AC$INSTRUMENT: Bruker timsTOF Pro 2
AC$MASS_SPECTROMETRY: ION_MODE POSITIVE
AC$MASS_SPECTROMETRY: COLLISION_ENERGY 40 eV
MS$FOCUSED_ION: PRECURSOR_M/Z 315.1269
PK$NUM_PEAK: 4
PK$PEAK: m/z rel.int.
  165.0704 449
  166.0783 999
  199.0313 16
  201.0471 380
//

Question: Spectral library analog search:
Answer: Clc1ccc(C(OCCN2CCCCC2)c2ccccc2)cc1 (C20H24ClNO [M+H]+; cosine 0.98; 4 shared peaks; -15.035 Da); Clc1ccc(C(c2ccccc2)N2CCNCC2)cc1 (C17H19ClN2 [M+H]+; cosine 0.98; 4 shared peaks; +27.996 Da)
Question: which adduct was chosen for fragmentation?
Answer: [M+H]+
Question: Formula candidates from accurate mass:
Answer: C18H19ClN2O (+3.3 ppm), C12H21ClF2N2O3 (-4.0 ppm), C13H19FN4O2S (-5.3 ppm), C12H26O5S2 (-8.1 ppm); 44 CHNOPSFCl formulas within 10 ppm
Question: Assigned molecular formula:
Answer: C18H19ClN2O
Question: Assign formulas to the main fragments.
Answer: 201.0471 C13H10Cl+, 166.0783 C13H10+, 165.0704 C13H9+
Question: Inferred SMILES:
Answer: O=C(NC(c1ccccc1)c1cccc(Cl)c1)C1CCNC1
